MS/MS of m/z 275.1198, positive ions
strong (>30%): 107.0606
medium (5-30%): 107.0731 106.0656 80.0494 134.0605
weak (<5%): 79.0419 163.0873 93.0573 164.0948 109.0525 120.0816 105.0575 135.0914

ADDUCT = [M+H]+
CANDIDATE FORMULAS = C15H15FN2O2 (+2.8 ppm), C14H20ClFO2 (-3.9 ppm), C10H21F2O4P (-7.4 ppm); 24 CHNOPSFCl formulas within 10 ppm
FORMULA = C15H15FN2O2
SMILES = CC(Oc1ccc(F)cc1)C(=O)NCc1ccncc1
INSTRUMENT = Bruker timsTOF Pro 2
COLLISION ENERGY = 40 eV
CCS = 164.7
